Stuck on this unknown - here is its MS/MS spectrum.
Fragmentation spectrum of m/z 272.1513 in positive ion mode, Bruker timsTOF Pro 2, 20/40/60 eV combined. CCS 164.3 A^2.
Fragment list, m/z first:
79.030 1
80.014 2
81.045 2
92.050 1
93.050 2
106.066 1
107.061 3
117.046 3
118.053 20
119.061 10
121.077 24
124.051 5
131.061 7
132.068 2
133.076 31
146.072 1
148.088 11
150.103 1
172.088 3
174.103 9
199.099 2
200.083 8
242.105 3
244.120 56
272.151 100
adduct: [M+H]+
fragments: 244.120 C12H14N5O+, 148.088 C8H10N3+, 133.076 C8H9N2+, 121.077 C7H9N2+, 118.053 C7H6N2+
neutral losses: C2H4 (ethylene) to 244.120
formula: C14H17N5O
smiles: CCOc1cc(N2CCC(c3ncccn3)C2)ncn1
